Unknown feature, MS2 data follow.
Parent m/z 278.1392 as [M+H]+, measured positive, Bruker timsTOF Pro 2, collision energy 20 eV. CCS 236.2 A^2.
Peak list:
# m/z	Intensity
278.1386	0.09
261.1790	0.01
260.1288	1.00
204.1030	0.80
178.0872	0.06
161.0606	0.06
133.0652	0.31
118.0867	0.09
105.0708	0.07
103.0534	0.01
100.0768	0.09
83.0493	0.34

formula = C15H19NO4
smiles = CC(NC(=O)C1COc2ccccc2C1)C(C)C(=O)O
